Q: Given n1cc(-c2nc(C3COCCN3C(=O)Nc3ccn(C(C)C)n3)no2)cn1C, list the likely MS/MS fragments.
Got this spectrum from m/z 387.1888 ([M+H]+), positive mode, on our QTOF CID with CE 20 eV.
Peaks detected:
strong (>30%): 86.0605 152.0824 236.1149 387.1898
medium (5-30%): 110.0356 262.0939 262.1309
weak (<5%): 109.0401 220.0838 237.1347
CCS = 198.2
